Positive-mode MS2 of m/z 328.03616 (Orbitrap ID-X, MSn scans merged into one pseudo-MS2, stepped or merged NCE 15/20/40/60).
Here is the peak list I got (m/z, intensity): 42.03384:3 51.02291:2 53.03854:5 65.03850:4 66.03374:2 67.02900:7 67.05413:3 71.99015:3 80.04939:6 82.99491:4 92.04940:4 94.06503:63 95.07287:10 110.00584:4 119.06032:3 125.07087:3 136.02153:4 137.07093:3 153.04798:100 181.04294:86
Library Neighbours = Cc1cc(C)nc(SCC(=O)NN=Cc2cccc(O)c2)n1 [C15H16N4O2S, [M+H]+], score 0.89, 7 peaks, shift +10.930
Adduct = [M+H]+
Formula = C11H13N5OS3
Precursor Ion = C11H14N5OS3+
Smiles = c1(SC)nnc(NC(=O)CSc2nc(C)cc(C)n2)s1
